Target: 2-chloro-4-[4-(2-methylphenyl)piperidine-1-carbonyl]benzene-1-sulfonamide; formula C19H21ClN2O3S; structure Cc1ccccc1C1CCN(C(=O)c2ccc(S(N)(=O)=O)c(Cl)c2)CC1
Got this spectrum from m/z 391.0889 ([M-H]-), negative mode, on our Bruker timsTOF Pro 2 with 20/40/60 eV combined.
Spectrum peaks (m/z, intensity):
391.090 / 100 [C19H20ClN2O3S-]
327.127 / 55
291.151 / 29
77.966 / 5 [NO2S-]
89.027 / 4
355.112 / 2 [C19H19N2O3S-]
CCS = 205.8
